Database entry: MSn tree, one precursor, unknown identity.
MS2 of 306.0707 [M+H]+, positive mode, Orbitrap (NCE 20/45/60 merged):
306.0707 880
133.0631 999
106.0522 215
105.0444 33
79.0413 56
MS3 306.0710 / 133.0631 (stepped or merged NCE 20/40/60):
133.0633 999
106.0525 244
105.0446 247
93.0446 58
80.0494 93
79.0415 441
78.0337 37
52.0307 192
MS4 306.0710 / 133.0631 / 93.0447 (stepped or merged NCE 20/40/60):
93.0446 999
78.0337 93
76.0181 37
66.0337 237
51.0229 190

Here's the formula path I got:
C14H13FN3O2S+, minus C7H6FO2S gives C7H7N3+, minus C2H2N gives C5H5N2+
{"formula": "C14H12FN3O2S", "smiles": "Cc1cc(F)ccc1S(=O)(=O)Nc1ccn2nccc2c1"}
